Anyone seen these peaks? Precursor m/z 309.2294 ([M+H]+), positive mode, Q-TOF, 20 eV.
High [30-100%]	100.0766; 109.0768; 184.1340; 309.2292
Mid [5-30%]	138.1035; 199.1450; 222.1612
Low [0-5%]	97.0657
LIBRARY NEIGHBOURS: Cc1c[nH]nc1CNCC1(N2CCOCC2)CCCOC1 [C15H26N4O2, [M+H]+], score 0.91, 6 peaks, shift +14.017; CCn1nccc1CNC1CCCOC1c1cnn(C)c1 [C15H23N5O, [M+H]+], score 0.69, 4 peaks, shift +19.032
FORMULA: C16H28N4O2
FRAGMENTS: 222.1612 C12H20N3O+; 199.1450 C10H19N2O2+; 184.1340 C10H18NO2+; 138.1035 C7H12N3+; 109.0768 C6H9N2+; 100.0766 C5H10NO+
SMILES: Cc1cnn(C)c1CNCC1(N2CCOCC2)CCCOC1
NAME: [(1,4-dimethyl-1H-pyrazol-5-yl)methyl]({[3-(morpholin-4-yl)oxan-3-yl]methyl})amine
